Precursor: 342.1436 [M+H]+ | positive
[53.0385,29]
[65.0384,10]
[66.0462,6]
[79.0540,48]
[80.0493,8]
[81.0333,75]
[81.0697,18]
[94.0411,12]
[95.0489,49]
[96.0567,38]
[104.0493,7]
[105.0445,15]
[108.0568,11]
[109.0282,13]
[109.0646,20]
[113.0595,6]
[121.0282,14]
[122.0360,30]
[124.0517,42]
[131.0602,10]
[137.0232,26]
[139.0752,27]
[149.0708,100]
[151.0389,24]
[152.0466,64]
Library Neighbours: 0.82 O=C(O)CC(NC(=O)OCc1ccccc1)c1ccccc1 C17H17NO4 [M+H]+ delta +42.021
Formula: C18H19N3O4
Smiles: COc1cc(C=Nn2c(C)cc(C)c(C#N)c2=O)cc(OC)c1OC
Instrument: Orbitrap ID-X
Collision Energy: 60% (normalized)
